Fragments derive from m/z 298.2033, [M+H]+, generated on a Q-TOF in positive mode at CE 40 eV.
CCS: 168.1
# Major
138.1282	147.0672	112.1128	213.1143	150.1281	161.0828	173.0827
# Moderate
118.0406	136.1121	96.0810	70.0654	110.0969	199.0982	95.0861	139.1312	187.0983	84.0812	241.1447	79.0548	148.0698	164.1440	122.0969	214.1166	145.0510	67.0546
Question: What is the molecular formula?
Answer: C17H23N5
Question: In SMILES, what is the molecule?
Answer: N#Cc1ccc(N2CCC3C(CCCN3C3CC3)C2)nc1N
